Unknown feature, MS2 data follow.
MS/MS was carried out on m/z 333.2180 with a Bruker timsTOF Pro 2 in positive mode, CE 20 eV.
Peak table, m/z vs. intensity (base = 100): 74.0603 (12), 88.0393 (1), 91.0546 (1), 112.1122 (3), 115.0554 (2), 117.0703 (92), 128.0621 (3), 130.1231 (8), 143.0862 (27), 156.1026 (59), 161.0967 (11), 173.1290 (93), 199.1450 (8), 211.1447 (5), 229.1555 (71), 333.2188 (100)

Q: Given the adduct [M+H]+, what is the neutral mass? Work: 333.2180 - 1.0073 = 332.2107 Da.
Accurate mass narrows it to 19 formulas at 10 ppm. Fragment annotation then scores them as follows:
C16H29FN2O4 -1.2 ppm, 65%
C19H28N2O3 +2.2 ppm, 99%
C13H29N6O2P +5.3 ppm, 48%
C12H25FN8O2 +6.8 ppm, 48%
C16H32N2O3S -7.9 ppm, 65%
Selected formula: C19H28N2O3 (error +2.2 ppm, RDBE 7).
Top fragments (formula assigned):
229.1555 C11H21N2O3+, loss of C8H8
199.1450 C10H19N2O2+, loss of C9H10O
173.1290 C8H17N2O2+, loss of C11H12O
161.0967 C11H13O+, loss of C8H16N2O2
156.1026 C8H14NO2+, loss of C11H15NO
143.0862 C11H11+, loss of C8H18N2O3
130.1231 C7H16NO+, loss of C12H13NO2
117.0703 C9H9+, loss of C10H20N2O3
74.0603 C3H8NO+, loss of C16H21NO2
Substructure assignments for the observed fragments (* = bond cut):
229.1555 *OCCC(*)NC(=O)N1CC(C)CC(CO)C1
173.1290 *NC(=O)N1CC(C)CC(CO)C1
161.0967 *C1CCOC(c2ccccc2)C1
156.1026 *C(=O)N1CC(C)CC(CO)C1
The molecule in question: 3-(hydroxymethyl)-5-methyl-N-(2-phenyloxan-4-yl)piperidine-1-carboxamide (C19H28N2O3), SMILES C(O)C1CC(C)CN(C(=O)NC2CCOC(c3ccccc3)C2)C1.
